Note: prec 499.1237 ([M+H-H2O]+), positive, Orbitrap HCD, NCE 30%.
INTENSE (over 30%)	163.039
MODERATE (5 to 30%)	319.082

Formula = C25H24O12
Fragments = 319.082 C16H15O7+, 163.039 C9H7O3+
Diagnostic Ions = 163.039 = caffeoyl acylium
Rdbe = 14
Np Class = Shikimates and Phenylpropanoids / Phenylpropanoids (C6-C3)
Groups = carboxylic acid; ester; phenol; alcohol; benzene ring
Smiles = O=C(C=Cc1ccc(O)c(O)c1)OC1CC(O)(C(=O)O)CC(OC(=O)C=Cc2ccc(O)c(O)c2)C1O
Name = Dicaffeoylquinic acid
Main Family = Asteraceae
